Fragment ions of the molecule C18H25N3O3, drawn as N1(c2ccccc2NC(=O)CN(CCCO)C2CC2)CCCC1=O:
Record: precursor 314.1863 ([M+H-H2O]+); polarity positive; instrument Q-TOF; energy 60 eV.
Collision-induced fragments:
70.0288 60%; 143.0608 55%; 159.0760 34%; 171.0557 100%; 172.0900 84%; 184.0883 34%; 185.0715 70%; 186.0775 42%; 198.1029 81%; 214.0979 72%; 268.1447 40%; 271.1681 56%
CCS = 180.4
